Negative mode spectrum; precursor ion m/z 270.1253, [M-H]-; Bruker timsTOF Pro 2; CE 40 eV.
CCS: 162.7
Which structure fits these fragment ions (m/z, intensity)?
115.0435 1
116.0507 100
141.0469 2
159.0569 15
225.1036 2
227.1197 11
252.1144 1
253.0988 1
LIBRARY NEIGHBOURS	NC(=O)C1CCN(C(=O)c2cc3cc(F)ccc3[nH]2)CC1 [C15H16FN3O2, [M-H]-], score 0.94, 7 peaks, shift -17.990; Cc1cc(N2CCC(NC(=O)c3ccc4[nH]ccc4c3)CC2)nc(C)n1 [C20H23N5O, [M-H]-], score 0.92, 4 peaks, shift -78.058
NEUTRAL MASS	271.1321
FORMULA	C15H17N3O2
FRAGMENTS	227.1197 C14H15N2O-; 159.0569 C9H7N2O-; 116.0507 C8H6N-
SMILES	NC(=O)C1CCN(C(=O)c2cc3ccccc3[nH]2)CC1
